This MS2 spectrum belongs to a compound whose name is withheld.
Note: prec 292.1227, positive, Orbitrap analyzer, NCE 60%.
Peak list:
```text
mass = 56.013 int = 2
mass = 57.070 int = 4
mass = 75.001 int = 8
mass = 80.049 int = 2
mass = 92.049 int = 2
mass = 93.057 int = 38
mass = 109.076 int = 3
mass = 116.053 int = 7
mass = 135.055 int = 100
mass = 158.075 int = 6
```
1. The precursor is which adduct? [M+H]+
2. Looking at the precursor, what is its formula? C13H18N5OS+
3. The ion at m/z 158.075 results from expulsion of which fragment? C7H6N2O
4. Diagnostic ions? 57.070 = butyl cation
5. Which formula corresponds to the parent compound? C13H17N5OS
6. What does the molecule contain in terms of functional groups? urea, pyridine
7. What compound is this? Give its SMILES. CC(C)(C)c1nsc(NC(=O)NCc2cccnc2)n1
